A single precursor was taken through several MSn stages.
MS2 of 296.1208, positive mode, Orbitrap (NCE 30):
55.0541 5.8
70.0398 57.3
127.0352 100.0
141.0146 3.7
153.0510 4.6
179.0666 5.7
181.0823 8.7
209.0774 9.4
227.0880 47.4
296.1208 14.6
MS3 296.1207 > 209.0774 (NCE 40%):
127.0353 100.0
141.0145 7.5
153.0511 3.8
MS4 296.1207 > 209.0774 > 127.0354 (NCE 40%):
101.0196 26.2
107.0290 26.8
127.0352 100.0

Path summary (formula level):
C14H16F2N3O2+ -(C2H5N3O)-> C12H11F2O+ -(C5H6O)-> C7H5F2+
Question: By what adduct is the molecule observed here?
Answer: [M+H]+
Question: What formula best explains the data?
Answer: C14H15F2N3O2
Question: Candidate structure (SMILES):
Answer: OCC1COC(Cn2cncn2)(c2ccc(F)cc2F)C1
